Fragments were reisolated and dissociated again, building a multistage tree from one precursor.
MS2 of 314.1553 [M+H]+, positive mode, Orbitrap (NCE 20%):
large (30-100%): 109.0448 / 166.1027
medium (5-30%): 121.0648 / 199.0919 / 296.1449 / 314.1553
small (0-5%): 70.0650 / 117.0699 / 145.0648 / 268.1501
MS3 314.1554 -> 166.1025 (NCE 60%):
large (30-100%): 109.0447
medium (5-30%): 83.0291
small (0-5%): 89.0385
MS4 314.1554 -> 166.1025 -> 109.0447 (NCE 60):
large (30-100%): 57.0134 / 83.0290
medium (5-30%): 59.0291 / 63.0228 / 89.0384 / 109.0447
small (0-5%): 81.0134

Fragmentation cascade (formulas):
C19H21FNO2+ -(C9H8O2)-> C10H13FN+ -(C3H7N)-> C7H6F+
1. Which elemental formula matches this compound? C19H20FNO2
2. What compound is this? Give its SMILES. O=C(C(CO)c1ccccc1)N(Cc1ccccc1F)C1CC1
